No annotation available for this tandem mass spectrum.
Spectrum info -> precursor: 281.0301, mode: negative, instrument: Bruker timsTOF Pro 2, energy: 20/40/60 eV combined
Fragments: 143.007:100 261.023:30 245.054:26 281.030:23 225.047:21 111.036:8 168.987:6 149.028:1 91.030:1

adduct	[M-H]-
formula	C13H9ClF2N2O
groups	amide, benzene ring, pyridine, aryl fluoride, aryl chloride
smiles	O=C(Cc1ccc(F)cc1Cl)Nc1ccncc1F
